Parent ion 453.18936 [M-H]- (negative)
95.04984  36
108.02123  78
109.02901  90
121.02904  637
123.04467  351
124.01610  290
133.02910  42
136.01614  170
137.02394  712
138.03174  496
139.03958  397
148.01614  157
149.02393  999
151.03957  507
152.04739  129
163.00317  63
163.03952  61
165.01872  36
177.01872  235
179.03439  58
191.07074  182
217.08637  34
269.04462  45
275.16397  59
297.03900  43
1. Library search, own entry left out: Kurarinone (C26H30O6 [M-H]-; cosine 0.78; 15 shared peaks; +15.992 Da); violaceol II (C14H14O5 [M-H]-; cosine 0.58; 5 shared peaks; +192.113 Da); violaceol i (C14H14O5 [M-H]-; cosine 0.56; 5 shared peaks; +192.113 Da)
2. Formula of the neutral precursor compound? C26H30O7
3. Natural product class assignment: Shikimates and Phenylpropanoids / Flavonoids
4. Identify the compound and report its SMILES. c1(O)ccc(C2Oc3c(CC(CC=C(C)C)C(=C)C)c(O)cc(OC)c3C(=O)C2O)c(O)c1
5. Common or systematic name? Kushenol I
6. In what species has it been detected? Sophora flavescens, Megaselia flavescens, Gentiana straminea, Gentiana macrophylla
7. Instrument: Orbitrap ID-X
8. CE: NCE 60%
